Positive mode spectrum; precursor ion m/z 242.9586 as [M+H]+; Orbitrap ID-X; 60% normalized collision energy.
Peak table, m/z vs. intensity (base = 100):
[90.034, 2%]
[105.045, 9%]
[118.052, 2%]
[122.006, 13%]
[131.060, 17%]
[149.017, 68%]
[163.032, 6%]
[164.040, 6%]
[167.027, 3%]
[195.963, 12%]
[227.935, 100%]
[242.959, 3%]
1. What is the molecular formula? C8H7BrN2S
2. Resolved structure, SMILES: CSc1nc2ccc(Br)cc2[nH]1
